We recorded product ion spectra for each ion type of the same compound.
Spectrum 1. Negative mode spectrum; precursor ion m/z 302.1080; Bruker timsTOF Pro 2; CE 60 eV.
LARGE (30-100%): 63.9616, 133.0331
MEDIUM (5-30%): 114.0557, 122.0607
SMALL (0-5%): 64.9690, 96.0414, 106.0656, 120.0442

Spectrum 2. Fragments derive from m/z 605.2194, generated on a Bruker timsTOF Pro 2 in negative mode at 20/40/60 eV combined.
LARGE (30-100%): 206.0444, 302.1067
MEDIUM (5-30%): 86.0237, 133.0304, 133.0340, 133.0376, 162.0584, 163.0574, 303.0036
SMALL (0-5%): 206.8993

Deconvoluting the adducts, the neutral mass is 303.1153 from 302.1080 as [M-H]-; 303.1133 from 605.2194 as [2M-H]-.
formula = C13H21NO5S
fragments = from the [2M-H]- precursor, 302.1067 C13H20NO5S-; 162.0584 C6H12NO2S-; 133.0340 C5H9O2S-; 133.0304 C8H5O2-; 86.0237 C3H4NO2-
smiles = O=C(O)C1CCCN1C(=O)CCS(=O)(=O)C1CCCC1
